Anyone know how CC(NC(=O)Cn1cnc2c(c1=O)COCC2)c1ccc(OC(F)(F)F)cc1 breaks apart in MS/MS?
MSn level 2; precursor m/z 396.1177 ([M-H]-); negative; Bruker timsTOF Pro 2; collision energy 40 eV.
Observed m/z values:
Peak;mass/charge;Rel. Int.;Annotation
1;81.035;10;
2;135.053;20;
3;135.058;100;
4;165.066;16;C8H9N2O2-
CCS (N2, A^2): 205.3
